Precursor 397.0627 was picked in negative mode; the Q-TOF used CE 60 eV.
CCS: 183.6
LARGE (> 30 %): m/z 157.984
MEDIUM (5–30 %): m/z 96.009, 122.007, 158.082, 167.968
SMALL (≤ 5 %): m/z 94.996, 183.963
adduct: [M-H]-
formula: C17H19ClN2O5S
name: 4-{[2-(6-chloro-3-oxo-3,4-dihydro-2H-1,4-benzothiazin-2-yl)acetamido]methyl}oxane-4-carboxylic acid
smiles: O=C(CC1Sc2ccc(Cl)cc2NC1=O)NCC1(C(=O)O)CCOCC1
